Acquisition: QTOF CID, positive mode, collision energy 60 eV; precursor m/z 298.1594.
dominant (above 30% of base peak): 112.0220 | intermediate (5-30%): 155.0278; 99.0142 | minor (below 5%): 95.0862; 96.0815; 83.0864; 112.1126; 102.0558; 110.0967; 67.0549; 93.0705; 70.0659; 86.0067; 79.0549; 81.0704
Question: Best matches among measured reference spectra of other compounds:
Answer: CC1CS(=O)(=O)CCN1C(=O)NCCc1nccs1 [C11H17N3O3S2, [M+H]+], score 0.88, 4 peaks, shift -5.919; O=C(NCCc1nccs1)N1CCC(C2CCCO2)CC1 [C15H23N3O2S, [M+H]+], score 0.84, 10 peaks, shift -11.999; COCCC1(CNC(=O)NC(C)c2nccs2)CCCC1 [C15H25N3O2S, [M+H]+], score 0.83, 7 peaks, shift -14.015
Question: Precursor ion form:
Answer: [M+H]+
Question: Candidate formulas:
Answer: C14H23N3O2S (+3.5 ppm), C9H24ClN7S (+6.3 ppm), C9H21F2N7S (-8.7 ppm); 21 CHNOPSFCl formulas within 10 ppm
Question: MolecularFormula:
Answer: C14H23N3O2S
Question: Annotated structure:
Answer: COC1(C)CCCN(C(=O)NCCc2nccs2)CC1
